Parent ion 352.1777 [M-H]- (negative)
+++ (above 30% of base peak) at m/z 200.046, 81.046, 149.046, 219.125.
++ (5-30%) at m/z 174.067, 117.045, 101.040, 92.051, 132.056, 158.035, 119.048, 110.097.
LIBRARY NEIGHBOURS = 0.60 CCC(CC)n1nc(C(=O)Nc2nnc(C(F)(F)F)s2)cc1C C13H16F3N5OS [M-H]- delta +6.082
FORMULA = C19H23N5O2
PRECURSOR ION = C19H22N5O2-
FRAGMENTS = 219.125 C11H15N4O-, 200.046 C10H6N3O2-, 174.067 C9H8N3O-, 149.046 C6H5N4O-, 81.046 C4H5N2-
SMILES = CCC(CC)n1nc(C)cc1-c1nc(CC(=O)Nc2ccccc2)no1
NAME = 2-{5-[3-methyl-1-(pentan-3-yl)-1H-pyrazol-5-yl]-1,2,4-oxadiazol-3-yl}-N-phenylacetamide
INSTRUMENT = Bruker timsTOF Pro 2
COLLISION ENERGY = 60 eV
CCS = 193.4
